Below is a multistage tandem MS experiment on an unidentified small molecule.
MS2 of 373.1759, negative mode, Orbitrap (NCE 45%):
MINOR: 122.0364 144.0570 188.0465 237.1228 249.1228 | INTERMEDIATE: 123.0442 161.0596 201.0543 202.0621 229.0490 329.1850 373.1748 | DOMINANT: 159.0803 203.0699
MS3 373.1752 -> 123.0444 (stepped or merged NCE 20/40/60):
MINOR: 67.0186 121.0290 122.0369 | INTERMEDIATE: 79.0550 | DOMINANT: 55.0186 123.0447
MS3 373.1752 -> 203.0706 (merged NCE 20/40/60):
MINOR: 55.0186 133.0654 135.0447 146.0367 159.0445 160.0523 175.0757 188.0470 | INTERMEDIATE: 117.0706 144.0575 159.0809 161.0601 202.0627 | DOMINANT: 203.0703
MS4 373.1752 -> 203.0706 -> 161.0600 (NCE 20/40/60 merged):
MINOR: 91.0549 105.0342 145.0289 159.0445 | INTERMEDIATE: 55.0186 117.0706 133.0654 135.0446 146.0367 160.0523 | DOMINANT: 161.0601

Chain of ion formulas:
C20H25N2O5- -(C8H14N2O2)-> C12H11O3- -(C2H2O)-> C10H9O2-
Ion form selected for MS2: [M-H]-
Provide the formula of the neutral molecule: C20H26N2O5
Report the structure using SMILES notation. Cc1c(CC(=O)NCCCN2CCOCC2)c(=O)oc2c(C)c(O)ccc12
